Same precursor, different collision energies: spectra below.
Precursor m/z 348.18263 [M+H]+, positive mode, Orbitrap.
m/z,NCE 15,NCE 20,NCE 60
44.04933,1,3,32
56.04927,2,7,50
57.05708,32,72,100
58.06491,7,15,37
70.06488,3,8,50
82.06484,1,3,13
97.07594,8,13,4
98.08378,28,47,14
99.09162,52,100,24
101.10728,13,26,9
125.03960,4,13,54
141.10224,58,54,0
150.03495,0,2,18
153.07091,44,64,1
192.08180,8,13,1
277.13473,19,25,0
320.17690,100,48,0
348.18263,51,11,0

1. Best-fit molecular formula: C17H22FN5O2
2. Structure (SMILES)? CCOc1ccc(-c2cn(CC(=O)N3CCN(C)CC3)nn2)cc1F
